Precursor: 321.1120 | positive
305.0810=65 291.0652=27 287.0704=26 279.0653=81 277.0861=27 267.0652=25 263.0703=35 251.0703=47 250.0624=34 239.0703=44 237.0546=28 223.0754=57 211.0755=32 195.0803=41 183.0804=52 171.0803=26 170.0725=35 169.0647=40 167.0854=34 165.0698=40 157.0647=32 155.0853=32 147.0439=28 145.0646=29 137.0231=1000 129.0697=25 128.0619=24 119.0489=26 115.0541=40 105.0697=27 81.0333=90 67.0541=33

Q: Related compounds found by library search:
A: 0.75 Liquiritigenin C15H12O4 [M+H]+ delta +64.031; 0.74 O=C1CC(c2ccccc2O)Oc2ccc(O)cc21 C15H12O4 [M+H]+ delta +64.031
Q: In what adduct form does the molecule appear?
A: [M+H]+
Q: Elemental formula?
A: C20H16O4
Q: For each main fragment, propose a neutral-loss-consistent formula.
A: 305.0810 C19H13O4+, 279.0653 C17H11O4+, 81.0333 C5H5O+
Q: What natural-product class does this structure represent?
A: Shikimates and Phenylpropanoids / Isoflavonoids
Q: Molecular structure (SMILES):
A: CC1(C)C=Cc2cc(-c3coc4cc(O)ccc4c3=O)ccc2O1
Q: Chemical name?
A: Corylin
Q: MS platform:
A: Orbitrap ID-X
Q: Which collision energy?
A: NCE 60
